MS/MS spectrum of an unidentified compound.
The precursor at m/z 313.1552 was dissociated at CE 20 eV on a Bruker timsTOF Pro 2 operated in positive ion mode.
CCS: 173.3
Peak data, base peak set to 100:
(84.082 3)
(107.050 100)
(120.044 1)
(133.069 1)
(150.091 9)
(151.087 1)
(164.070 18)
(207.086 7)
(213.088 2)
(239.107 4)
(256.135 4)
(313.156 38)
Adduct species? [M+H]+
Anyone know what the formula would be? C18H20N2O3
SMILES: CN(Cc1cccc(O)c1)C(=O)NCC1Cc2ccccc2O1
